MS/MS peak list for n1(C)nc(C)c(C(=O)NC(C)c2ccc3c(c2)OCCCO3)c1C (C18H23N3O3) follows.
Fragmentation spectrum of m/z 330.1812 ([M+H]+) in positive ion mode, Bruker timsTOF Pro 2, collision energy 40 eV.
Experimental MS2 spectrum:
(70.0652 33)  (91.0546 86)  (111.0922 999)  (119.0493 111)  (137.0714 255)  (149.0600 160)  (154.0980 472)  (177.0918 505)  (330.1834 31)
